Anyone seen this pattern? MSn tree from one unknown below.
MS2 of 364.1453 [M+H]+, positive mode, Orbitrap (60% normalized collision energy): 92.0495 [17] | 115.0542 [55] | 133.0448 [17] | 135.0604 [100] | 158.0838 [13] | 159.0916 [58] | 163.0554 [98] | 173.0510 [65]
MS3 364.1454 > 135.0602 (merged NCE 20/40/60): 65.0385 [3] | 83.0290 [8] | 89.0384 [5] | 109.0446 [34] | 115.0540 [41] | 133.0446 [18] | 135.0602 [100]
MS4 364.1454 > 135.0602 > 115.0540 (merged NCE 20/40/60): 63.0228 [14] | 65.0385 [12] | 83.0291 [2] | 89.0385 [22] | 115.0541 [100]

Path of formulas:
C21H19FN3O2+ -(C12H11N3O2)-> C9H8F+ -(FH)-> C9H7+
1. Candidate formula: C21H18FN3O2
2. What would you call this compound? 2-(4-fluorophenyl)-N-{4-[(4-methylpyrimidin-2-yl)oxy]phenyl}cyclopropane-1-carboxamide
3. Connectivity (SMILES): Cc1ccnc(Oc2ccc(NC(=O)C3CC3c3ccc(F)cc3)cc2)n1
